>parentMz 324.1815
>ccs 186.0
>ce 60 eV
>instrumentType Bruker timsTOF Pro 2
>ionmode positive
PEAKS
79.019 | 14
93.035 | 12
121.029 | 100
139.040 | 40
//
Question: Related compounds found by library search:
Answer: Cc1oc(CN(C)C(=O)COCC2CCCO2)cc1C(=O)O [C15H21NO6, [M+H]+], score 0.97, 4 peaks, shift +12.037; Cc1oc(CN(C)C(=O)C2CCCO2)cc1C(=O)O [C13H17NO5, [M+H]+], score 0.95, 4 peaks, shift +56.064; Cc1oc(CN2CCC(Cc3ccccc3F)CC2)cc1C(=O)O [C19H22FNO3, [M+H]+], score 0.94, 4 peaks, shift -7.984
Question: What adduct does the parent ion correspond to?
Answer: [M+H]+
Question: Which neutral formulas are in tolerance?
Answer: C10H22F5N5O (-0.7 ppm), C10H23ClFN9 (-2.1 ppm), C17H25NO5 (+2.9 ppm), C15H22FN5O2 (-4.7 ppm), C18H26FNOS (+7.1 ppm); 20 CHNOPSFCl formulas within 10 ppm
Question: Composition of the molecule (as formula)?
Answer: C17H25NO5
Question: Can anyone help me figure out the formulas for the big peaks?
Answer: 139.040 C7H7O3+, 121.029 C7H5O2+, 93.035 C6H5O+, 79.019 C5H3O+
Question: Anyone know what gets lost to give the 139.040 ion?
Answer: C10H19NO2
Question: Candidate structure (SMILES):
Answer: Cc1oc(CN(C)C(=O)COC2CCCC(C)C2)cc1C(=O)O
